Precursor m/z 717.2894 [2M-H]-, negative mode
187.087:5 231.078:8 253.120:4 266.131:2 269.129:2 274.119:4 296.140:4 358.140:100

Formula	C18H21N3O5
Fragments	358.140 C18H20N3O5-, 296.140 C17H18N3O2-, 274.119 C14H16N3O3-, 187.087 C11H11N2O-
Groups	carboxylic acid; amide; benzene ring; morpholine
Smiles	n1oc(-c2ccccc2C(=O)N2CCOC(CC(=O)O)C2)nc1C(C)C
Instrument	Bruker timsTOF Pro 2
Collision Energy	20/40/60 eV combined
Ccs	259.0
